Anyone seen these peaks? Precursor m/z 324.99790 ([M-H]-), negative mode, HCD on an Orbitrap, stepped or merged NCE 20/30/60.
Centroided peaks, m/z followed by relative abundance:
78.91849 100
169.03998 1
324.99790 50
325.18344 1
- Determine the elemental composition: C16H11BrN2O
- Major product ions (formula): 78.91849 Br-
- Hallmark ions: 78.91849 = bromide
- Groups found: amide; benzene ring; pyridine; aryl bromide
- Translate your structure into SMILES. O=C(Nc1cccc2ncccc12)c1ccccc1Br
- Identity: 2-bromo-N-quinolin-5-ylbenzamide
